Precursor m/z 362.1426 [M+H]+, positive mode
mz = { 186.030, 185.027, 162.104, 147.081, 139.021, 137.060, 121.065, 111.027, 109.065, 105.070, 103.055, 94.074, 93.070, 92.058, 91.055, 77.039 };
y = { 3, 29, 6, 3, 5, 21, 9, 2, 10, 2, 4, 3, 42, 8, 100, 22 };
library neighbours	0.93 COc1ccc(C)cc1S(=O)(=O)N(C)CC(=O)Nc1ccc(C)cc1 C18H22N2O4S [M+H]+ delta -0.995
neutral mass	361.1348
candidate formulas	C19H23NO4S (+1.5 ppm), C14H23F4NO3S (+5.1 ppm), C11H28ClN5O2S2 (-5.5 ppm), C11H20ClN9O3 (-6.8 ppm), C11H24FN3O7S (+9.5 ppm); 78 CHNOPSFCl formulas within 10 ppm
formula	C19H23NO4S
fragments	185.027 C8H9O3S+; 109.065 C7H9O+; 93.070 C7H9+; 91.055 C7H7+; 77.039 C6H5+
groups	methoxy; sulfonamide; benzene ring; morpholine
smiles	COc1ccc(C)cc1S(=O)(=O)N1CC(C)OCC1c1ccccc1
instrument	Bruker timsTOF Pro 2
collision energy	40 eV
ccs	269.6
